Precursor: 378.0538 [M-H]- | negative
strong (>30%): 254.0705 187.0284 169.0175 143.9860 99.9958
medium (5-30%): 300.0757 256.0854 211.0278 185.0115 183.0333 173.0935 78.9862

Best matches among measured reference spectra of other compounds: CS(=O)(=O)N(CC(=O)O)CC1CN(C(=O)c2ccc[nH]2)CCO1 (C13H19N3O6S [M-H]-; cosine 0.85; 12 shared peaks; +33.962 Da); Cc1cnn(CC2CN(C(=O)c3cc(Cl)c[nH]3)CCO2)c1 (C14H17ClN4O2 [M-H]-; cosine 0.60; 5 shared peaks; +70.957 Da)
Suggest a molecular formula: C13H18ClN3O6S
Identify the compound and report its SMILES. CS(=O)(=O)N(CC(=O)O)CC1CN(C(=O)c2cc(Cl)c[nH]2)CCO1
MS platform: Bruker timsTOF Pro 2
Collision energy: 40 eV
CCS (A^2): 177.4
